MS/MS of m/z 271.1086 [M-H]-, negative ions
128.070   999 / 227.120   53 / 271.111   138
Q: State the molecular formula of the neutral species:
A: C15H16N2O3
Q: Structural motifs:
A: carboxylic acid, amide, benzene ring, indole, piperidine
Q: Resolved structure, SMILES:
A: O=C(O)C1CCCN(C(=O)c2c[nH]c3ccccc23)C1
Q: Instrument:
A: Bruker timsTOF Pro 2
Q: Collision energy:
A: 20 eV
Q: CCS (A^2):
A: 181.9
